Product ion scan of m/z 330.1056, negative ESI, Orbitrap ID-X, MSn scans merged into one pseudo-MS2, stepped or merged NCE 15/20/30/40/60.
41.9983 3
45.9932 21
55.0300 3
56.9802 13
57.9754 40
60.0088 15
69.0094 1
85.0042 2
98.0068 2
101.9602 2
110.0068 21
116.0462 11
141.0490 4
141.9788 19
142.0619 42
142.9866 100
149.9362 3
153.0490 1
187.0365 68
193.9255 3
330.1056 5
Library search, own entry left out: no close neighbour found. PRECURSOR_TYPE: [M-H]-. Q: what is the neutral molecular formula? C12H21N5O2S2. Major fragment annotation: 187.0365 C7H11N2S2-, 142.9866 C5H5NS2-, 142.0619 C5H8N3O2-. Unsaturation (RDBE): 5. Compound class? Thiazoles. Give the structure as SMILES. CNC(=C[N+](=O)[O-])NCCSCc1csc(CN(C)C)n1. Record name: Axid Ar.
